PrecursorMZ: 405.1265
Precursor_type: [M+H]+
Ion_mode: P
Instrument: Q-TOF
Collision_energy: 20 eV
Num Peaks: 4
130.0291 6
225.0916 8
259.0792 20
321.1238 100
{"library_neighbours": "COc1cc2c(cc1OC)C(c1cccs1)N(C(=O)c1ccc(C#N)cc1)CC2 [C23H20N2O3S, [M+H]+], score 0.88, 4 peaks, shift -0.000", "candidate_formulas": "C14H24Cl2F2N4O3 (-0.3 ppm), C23H20N2O3S (-0.6 ppm), C13H21FN8O2S2 (-5.1 ppm), C12H23Cl2F5N4O (+5.7 ppm); 192 CHNOPSFCl formulas within 10 ppm", "formula": "C23H20N2O3S", "smiles": "COc1cc2c(cc1OC)C(c1cccs1)N(C(=O)c1cccc(C#N)c1)CC2"}
